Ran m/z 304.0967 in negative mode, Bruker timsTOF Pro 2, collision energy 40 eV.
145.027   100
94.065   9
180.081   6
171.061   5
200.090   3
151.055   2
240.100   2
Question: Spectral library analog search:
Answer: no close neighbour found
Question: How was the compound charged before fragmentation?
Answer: [M-H]-
Question: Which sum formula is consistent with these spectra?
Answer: C14H15F4NO2
Question: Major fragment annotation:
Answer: 171.061 C12H8F-, 145.027 C7H4F3-, 94.065 C6H8N-
Question: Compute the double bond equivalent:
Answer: 6
Question: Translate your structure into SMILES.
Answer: O=C(O)C1(CF)CCN(Cc2cccc(C(F)(F)F)c2)C1
Question: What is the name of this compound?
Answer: 3-(fluoromethyl)-1-{[3-(trifluoromethyl)phenyl]methyl}pyrrolidine-3-carboxylic acid
